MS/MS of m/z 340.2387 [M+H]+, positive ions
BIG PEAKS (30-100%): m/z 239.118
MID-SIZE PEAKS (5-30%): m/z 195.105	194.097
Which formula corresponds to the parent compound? C21H29N3O
So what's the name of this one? disopyramide
Best-matching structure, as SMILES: CC(C)N(CCC(C(N)=O)(c1ccccc1)c1ccccn1)C(C)C
Instrument: Orbitrap ID-X
Which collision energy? 30% (normalized)
